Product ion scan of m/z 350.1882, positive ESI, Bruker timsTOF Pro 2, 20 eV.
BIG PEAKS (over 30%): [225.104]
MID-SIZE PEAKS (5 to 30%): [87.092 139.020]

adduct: [M+H]+
formula: C18H24FN3O3
rdbe: 8
smiles: O=C(NC1CCCCC1)N1CCN(C(=O)c2ccc(O)cc2F)CC1
